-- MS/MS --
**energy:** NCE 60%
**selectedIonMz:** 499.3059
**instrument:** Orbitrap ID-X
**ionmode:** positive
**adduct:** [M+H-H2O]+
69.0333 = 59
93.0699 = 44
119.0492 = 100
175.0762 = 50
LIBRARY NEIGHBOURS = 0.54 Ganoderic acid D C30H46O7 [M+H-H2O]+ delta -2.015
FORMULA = C30H44O7
PRECURSOR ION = C30H43O6+
FRAGMENTS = 119.0492 C8H7O+, 93.0699 C7H9+, 69.0333 C4H5O+
CLASS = Lipids and lipid-like molecules > Prenol lipids > Triterpenoids
NP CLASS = Terpenoids; Triterpenoids
SMILES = CC(CC(=O)CC(C)C1CC(O)C2(C)C3=C(C(=O)CC12C)C1(C)CCC(=O)C(C)(C)C1CC3O)C(=O)O
NAME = Ganoderic acid A
MAIN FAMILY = Ganodermataceae
